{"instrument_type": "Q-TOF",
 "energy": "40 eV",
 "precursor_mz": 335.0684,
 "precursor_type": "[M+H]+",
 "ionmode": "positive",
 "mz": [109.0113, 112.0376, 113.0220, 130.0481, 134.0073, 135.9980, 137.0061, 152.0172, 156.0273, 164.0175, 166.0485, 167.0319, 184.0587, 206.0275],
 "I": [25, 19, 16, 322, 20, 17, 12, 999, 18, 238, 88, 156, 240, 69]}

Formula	C13H13F3N2O3S
Smiles	O=C(CCn1sc2ccccc2c1=O)NCC(O)C(F)(F)F
